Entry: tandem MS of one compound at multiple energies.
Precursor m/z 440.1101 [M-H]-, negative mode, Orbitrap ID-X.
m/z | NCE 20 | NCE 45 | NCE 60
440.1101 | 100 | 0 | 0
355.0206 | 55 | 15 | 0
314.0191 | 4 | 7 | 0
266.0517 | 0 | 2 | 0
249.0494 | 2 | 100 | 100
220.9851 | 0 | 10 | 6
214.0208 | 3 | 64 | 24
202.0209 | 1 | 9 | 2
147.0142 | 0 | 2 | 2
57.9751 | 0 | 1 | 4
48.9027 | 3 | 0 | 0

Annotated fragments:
355.0206 C17H11N2O3S2-, 214.0208 C11H6N2OS-
Formula:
C22H23N3O3S2
Identify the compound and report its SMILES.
O=C(CSc1nc(-c2ccccc2)[nH]c1S(=O)(=O)c1ccccc1)N1CCCCC1
